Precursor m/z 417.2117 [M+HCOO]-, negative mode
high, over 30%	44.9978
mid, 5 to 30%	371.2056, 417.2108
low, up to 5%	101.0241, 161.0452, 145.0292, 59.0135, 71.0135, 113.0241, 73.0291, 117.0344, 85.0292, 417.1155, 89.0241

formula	C19H32O7
fragments	371.2056 C19H31O7-; 161.0452 C6H9O5-; 101.0241 C4H5O3-; 59.0135 C2H3O2-; 44.9978 CHO2-
neutral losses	CH2O2 (formic acid from the adduct) to 371.2056
diagnostic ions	113.0241 = hexuronic-acid or hexose ring fragment; 59.0135 = acetate or sugar cross-ring ion
rdbe	4
smiles	CC1=CC(=O)CC(C)(C)C1CCC(C)OC1OC(CO)C(O)C(O)C1O
name	3,5,5-Trimethyl-4-[3-(beta-D-glucopyranosyloxy)butyl]-2-cyclohexene-1-one
reported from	Epimedium sagittatum, Epimedium grandiflorum
instrument	Orbitrap ID-X
collision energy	stepped or merged NCE 20/30/60
